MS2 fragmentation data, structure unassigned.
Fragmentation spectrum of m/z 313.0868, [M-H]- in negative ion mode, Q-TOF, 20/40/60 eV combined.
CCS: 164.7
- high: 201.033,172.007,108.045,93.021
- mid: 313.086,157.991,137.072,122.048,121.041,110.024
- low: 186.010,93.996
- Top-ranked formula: C13H18N2O5S
- Structural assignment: COc1cncc(S(=O)(=O)N(C)C2(C(=O)O)CCCC2)c1
